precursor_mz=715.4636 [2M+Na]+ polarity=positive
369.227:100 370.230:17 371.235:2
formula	C19H30N4O2
instrument	Bruker timsTOF Pro 2
collision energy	40 eV
ccs	260.1
